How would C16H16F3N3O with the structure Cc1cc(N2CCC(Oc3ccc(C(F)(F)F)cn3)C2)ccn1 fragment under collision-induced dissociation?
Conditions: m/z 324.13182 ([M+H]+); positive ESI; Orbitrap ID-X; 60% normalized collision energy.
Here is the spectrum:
161.10731 100 <C10H13N2+>
121.07589 30 <C7H9N2+>
93.05708 14 <C6H7N+>
144.08075 11 <C10H10N+>
134.09633 11 <C9H12N+>
118.06496 7 <C8H8N+>
164.03186 7 <C6H5F3NO+>
146.08388 5 <C9H10N2+>
53.03839 5 <C4H5+>
94.06491 5 <C6H8N+>
122.08373 5 <C7H10N2+>
159.09175 4 <C10H11N2+>
